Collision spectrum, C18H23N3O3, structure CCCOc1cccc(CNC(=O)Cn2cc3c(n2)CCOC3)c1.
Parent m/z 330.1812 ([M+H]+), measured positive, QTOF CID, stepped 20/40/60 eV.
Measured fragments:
data <- data.frame(peak_mz = c(77.039, 79.055, 91.055, 93.070, 107.050, 137.072, 149.097, 255.150, 300.171, 312.172, 330.182),
  intensity = c(15, 8, 5, 2, 60, 3, 100, 2, 9, 2, 66),
  assignment = c("C6H5+", "C6H7+", "C7H7+", "C7H9+", "C7H7O+", "C7H9N2O+", "C10H13O+", NA, "C17H22N3O2+", "C18H22N3O2+", "C18H24N3O3+"))
